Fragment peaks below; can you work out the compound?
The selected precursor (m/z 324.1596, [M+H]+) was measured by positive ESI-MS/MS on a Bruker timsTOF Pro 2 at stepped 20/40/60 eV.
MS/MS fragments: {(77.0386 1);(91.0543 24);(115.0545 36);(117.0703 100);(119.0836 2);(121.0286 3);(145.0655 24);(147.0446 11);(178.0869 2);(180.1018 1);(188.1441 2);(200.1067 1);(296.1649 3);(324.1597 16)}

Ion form [M+H]+; neutral M computed as 324.1596 - 1.0073 = 323.1523.
Within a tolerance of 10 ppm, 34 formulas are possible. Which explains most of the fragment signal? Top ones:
C20H21NO3 +0.6 ppm, 99%
C15H22ClN5O +3.2 ppm, 99%
C14H22N5O2P +3.8 ppm, 99%
Candidate C20H21NO3 preferred (+0.6 ppm, RDBE 11); candidates such as C15H22ClN5O achieve the same coverage only with more heteroatom kinds.
Subformula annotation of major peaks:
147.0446 C9H7O2+, loss of C11H15NO
145.0655 C10H9O+, loss of C10H13NO2
121.0286 C7H5O2+, loss of C13H17NO
117.0703 C9H9+, loss of C11H13NO3
115.0545 C9H7+, loss of C11H15NO3
91.0543 C7H7+, loss of C13H15NO3
Observed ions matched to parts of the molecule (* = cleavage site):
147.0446 *CC1COc2ccccc2O1
145.0655 *C(=O)C1(c2ccccc2)CC1
121.0286 *COc1ccccc1O*
117.0703 *C1(c2ccccc2)CC1
Record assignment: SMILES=CN(CC1COc2ccccc2O1)C(=O)C1(c2ccccc2)CC1; formula=C20H21NO3
